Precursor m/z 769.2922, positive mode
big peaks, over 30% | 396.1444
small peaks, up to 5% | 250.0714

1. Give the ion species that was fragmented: [2M+Na]+
2. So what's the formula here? C21H19N5O2
3. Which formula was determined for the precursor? C42H38N10NaO4+
4. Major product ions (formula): 250.0714 C13H8N5O+
5. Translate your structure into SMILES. O=c1[nH]c(NC2CCCOc3ccccc32)nc2c1cnn2-c1ccccc1
6. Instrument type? Bruker timsTOF Pro 2
7. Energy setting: 40 eV
8. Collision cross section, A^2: 257.7
